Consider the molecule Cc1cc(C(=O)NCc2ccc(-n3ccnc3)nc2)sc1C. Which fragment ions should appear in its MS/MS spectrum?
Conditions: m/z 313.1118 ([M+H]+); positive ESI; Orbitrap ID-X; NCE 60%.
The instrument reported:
67.0539|9, 104.0492|5, 111.0260|3, 131.0601|28, 132.0680|5, 135.0440|2, 138.0370|45, 139.0210|100, 146.0712|3, 158.0711|36, 159.0790|32, 173.0822|4, 201.0773|7
